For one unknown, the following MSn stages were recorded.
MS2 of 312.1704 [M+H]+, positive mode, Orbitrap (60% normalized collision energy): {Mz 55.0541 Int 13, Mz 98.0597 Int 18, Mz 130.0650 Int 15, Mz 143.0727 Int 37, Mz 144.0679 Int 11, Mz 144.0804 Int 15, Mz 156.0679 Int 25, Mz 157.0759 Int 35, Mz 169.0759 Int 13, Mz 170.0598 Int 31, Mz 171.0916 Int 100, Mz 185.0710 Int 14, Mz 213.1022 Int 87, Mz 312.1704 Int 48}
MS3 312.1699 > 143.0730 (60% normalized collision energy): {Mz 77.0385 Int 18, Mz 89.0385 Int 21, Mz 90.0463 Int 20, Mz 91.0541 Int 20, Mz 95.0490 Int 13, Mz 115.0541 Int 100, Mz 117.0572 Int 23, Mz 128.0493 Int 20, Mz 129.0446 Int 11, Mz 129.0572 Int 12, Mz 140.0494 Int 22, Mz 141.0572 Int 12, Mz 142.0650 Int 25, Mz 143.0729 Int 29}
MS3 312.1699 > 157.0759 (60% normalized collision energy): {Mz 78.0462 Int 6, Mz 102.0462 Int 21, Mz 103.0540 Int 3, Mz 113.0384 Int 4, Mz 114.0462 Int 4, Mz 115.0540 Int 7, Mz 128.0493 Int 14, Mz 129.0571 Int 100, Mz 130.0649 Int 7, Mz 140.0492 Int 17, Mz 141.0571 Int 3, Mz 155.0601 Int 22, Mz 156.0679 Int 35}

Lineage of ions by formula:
C18H22N3O2+ -(C8H13NO2)-> C10H9N2+
Q: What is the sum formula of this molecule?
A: C18H21N3O2
Q: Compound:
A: 4-[2-(pyrrolidine-1-carbonyl)morpholin-4-yl]quinoline
Q: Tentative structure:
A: O=C(C1CN(c2ccnc3ccccc23)CCO1)N1CCCC1
